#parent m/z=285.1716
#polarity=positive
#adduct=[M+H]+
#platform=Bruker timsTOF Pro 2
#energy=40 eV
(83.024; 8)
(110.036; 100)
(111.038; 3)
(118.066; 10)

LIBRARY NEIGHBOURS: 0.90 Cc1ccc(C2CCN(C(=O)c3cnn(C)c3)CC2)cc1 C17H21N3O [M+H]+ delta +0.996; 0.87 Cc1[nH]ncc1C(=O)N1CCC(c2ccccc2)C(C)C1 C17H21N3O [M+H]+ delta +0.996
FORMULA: C16H20N4O
FRAGMENTS: 118.066 C8H8N+, 110.036 C4H4N3O+
SMILES: Cn1ncc(C(=O)N2CC(C(C)(C)C)c3ccccc32)n1
